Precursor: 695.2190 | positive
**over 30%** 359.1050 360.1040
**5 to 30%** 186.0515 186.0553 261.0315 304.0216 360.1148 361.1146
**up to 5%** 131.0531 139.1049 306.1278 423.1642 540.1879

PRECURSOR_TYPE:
[2M+Na]+
Which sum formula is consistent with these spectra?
C16H20N2O4S
Which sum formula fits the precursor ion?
C32H40N4NaO8S2+
Top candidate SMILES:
COc1ccc(-c2nnc(SCC3CCCCO3)o2)cc1OC
Identify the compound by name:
2-(3,4-dimethoxyphenyl)-5-{[(oxan-2-yl)methyl]sulfanyl}-1,3,4-oxadiazole
Which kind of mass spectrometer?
Bruker timsTOF Pro 2
Collision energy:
60 eV
CCS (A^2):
253.4
